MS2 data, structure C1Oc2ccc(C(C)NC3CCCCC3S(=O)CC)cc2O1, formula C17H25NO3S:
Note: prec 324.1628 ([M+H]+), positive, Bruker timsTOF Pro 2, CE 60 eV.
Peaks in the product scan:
91.0544 <100>[C7H7+] 119.0493 <42>[C8H7O+] 149.0600 <20>[C9H9O2+] 81.0700 <9>[C6H9+] 98.0968 <8>[C6H12N+] 65.0392 <5>[C5H5+] 79.0541 <4>[C6H7+]
CCS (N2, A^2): 175.1
